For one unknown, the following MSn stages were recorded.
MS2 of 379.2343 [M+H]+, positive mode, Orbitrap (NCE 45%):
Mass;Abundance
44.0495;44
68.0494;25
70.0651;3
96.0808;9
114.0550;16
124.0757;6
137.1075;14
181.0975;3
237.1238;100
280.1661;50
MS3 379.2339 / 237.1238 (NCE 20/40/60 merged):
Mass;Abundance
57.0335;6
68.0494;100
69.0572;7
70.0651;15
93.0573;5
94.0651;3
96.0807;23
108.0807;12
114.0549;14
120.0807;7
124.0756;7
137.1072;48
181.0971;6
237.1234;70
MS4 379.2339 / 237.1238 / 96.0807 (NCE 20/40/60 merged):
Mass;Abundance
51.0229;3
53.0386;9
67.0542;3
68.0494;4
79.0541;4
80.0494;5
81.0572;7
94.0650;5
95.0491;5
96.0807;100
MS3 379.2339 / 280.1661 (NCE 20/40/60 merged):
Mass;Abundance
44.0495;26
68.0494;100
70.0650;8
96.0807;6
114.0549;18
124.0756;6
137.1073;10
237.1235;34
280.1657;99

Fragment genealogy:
C19H31N4O4+, minus C7H14N2O gives C12H17N2O3+, minus C6H7NO3 gives C6H10N+
C19H31N4O4+, minus C5H9NO gives C14H22N3O3+
FORMULA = C19H30N4O4
SMILES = CCC(=O)N1CC2OC(=O)N(C3CCN(CC(=O)N(C)C4CC4)CC3)C2C1
